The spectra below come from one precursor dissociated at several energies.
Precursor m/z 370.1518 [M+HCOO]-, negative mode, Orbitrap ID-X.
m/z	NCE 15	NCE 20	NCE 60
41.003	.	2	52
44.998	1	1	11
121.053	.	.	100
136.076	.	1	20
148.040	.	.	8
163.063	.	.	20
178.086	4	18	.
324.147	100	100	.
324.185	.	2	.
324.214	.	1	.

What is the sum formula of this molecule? C17H19N5O2
Annotated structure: COc1ccc(NC(=O)CCNc2cnc3cnccn23)c(C)c1
Proper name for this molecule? 3-({IMIDAZO[1,2-A]PYRAZIN-3-YL}AMINO)-N-(4-METHOXY-2-METHYLPHENYL)PROPANAMIDE
